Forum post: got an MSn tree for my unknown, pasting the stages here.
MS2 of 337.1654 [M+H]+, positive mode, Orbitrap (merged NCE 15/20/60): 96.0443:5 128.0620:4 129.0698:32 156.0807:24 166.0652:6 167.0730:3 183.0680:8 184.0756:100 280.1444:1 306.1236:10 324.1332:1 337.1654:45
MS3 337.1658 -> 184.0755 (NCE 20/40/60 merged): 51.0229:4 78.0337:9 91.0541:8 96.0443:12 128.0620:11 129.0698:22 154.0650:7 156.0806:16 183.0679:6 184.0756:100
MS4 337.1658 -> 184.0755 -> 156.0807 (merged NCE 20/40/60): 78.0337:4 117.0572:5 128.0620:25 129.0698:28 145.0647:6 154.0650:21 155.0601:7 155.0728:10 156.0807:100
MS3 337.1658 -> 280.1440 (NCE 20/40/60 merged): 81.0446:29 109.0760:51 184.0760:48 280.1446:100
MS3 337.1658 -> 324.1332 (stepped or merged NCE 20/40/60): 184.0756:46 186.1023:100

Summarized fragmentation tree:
C19H21N4O2+ -(C7H11N3O)-> C12H10NO+ -(CO)-> C11H10N+
- Which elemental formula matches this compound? C19H20N4O2
- Molecular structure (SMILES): C(c1cccnc1Oc1ccccc1)N(C)C(=O)c1ccn(CC)n1
- Known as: 1-ETHYL-N-METHYL-N-[(2-PHENOXYPYRIDIN-3-YL)METHYL]-1H-PYRAZOLE-3-CARBOXAMIDE
